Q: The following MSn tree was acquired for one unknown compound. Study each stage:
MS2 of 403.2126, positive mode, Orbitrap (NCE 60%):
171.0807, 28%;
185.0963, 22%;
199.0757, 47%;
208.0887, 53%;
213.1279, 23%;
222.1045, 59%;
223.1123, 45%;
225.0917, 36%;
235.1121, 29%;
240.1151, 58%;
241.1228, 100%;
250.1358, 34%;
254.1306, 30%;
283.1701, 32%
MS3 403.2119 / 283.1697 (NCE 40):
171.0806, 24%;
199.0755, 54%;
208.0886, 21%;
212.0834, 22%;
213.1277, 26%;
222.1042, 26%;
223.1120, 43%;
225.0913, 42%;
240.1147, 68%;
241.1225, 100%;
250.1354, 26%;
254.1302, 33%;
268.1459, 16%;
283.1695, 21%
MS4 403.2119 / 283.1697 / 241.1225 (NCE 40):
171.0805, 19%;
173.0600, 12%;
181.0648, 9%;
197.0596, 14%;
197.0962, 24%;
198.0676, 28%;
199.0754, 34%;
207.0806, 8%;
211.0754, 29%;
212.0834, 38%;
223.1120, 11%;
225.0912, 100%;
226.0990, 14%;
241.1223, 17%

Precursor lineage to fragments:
C23H31O6+, minus C4H8O4 gives C19H23O2+, minus C3H6 gives C16H17O2+
1. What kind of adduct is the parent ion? [M+H-H2O]+
2. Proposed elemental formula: C23H32O7
3. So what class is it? Diterpenoids
4. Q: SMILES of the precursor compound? COC(=O)C1(C)CCC(O)C2(C)c3c(O)cc(C(C)C)cc3C(O)C(OC(C)=O)C12
